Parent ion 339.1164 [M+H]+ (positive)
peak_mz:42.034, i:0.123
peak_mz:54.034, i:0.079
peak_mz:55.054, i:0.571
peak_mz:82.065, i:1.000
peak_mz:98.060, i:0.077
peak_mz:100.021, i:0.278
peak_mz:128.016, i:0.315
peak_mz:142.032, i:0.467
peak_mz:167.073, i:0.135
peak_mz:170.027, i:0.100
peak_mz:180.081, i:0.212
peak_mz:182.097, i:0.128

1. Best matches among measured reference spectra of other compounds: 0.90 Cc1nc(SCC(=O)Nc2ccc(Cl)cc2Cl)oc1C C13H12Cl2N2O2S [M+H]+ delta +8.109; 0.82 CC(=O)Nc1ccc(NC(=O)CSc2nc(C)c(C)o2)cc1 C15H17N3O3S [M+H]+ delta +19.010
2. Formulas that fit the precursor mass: C19H18N2O2S (+0.7 ppm), C13H24Cl2N4S (-2.2 ppm), C16H16F2N2O4 (+3.9 ppm); 41 CHNOPSFCl formulas within 5 ppm
3. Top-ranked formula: C19H18N2O2S
4. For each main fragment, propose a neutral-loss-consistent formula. 180.081 C13H10N+; 167.073 C12H9N+; 142.032 C6H8NOS+; 128.016 C5H6NOS+; 100.021 C4H6NS+
5. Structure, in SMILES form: Cc1nc(SCC(=O)N(c2ccccc2)c2ccccc2)oc1C
6. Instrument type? Orbitrap ID-X
7. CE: NCE 60
